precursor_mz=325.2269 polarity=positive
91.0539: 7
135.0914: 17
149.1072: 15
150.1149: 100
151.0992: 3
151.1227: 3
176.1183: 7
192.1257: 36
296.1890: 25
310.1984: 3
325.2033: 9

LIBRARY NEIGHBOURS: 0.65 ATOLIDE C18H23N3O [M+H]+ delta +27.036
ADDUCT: [M+H]+
CANDIDATE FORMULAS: C11H26F2N8O (-0.4 ppm), C21H28N2O (-1.7 ppm), C13H30ClFN6 (-2.6 ppm), C14H25FN8 (+3.1 ppm); 6 CHNOPSFCl formulas within 5 ppm
FORMULA: C21H28N2O
DIAGNOSTIC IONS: 91.0539 = benzyl/tropylium
RDBE: 9
GROUPS: amide; aniline nitrogen; benzene ring
SMILES: CCN(CC)c1ccc(NC(=O)CCCc2ccccc2)c(C)c1
INSTRUMENT: Orbitrap ID-X
COLLISION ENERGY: NCE 45%
